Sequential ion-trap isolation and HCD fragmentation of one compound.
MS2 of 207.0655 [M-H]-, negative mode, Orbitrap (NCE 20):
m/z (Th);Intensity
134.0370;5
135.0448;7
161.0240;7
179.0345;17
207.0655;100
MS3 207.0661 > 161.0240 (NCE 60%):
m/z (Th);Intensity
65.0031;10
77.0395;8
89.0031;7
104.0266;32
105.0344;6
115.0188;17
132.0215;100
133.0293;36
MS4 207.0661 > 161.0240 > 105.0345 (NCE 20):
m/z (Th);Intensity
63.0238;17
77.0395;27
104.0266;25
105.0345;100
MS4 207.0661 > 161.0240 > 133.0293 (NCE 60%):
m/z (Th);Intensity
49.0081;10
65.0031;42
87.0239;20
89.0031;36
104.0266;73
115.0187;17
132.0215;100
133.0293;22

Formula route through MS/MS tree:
C11H11O4- -(C2H6O)-> C9H5O3- -(C2O2)-> C7H5O-
C11H11O4- -(C2H6O)-> C9H5O3- -(CO)-> C8H5O2-
Formula	C11H12O4
Np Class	Shikimates and Phenylpropanoids > Phenylpropanoids (C6-C3)
Smiles	CCOC(=O)C=Cc1ccc(O)c(O)c1
Name	Ethyl caffeate
